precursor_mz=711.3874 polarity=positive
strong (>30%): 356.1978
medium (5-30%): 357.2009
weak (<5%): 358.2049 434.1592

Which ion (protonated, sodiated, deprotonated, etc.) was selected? [2M+H]+
Molecule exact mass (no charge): 355.1896
Write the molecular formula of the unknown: C20H25N3O3
What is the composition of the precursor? C40H51N6O6+
Rings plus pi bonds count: 10
Instrument: Bruker timsTOF Pro 2
Energy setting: 40 eV
Collision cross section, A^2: 263.4
